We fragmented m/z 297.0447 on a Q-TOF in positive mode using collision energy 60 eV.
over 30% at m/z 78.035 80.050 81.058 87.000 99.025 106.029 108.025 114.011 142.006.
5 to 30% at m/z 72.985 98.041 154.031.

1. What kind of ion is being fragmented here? [M+H]+
2. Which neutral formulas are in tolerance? C8H13ClF4N2OS (+0.3 ppm), C13H10ClFN2O3 (+3.5 ppm), C16H9ClN2O2 (+7.3 ppm), C10H11ClF6O (-9.6 ppm), C11H18ClO3PS (-9.6 ppm); 69 CHNOPSFCl formulas within 10 ppm
3. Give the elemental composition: C13H10ClFN2O3
4. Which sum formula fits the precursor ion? C13H11ClFN2O3+
5. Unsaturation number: 9
6. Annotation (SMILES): Cn1cc(Cl)cc1C(=O)Nc1cc(C(=O)O)ccc1F
7. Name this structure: 3-(4-chloro-1-methyl-1H-pyrrole-2-amido)-4-fluorobenzoic acid
